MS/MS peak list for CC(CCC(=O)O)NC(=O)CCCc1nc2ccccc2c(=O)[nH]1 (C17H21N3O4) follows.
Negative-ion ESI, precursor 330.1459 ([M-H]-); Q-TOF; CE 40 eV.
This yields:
strong (>30%): 159.057 [C9H7N2O-]
medium (5-30%): 213.067 [C12H9N2O2-] 171.056 [C10H7N2O-] 116.071 [C5H10NO2-] 185.072 [C11H9N2O-]
